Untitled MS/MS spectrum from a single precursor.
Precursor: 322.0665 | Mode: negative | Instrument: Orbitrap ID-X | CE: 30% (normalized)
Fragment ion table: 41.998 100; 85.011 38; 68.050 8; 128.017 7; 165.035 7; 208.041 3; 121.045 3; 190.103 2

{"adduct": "[M-H]-", "neutral_mass": "323.0740", "precursor_ion": "C14H13FN3O3S-", "fragments": "121.045 C8H6F-; 41.998 CNO-", "diagnostic_ions": "41.998 = cyanate", "formula": "C14H14FN3O3S", "rdbe": "9", "groups": "carboxylic acid; amide; benzene ring; aryl fluoride", "smiles": "CCc1nnsc1C(=O)NC(CC(=O)O)c1ccc(F)cc1"}
